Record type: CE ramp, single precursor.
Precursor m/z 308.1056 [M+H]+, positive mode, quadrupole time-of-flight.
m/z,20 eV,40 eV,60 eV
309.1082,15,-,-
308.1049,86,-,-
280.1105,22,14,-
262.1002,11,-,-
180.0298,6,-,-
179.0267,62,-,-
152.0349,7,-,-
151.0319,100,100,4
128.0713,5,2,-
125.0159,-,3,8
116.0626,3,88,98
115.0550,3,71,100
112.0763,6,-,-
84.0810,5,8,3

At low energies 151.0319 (C9H8Cl+) dominates the spectrum; 115.0550 (C9H7+) does so at high energies.
formula: C16H18ClNO3
smiles: CC1(C(=O)O)CCN(C(=O)C2(c3cccc(Cl)c3)CC2)C1
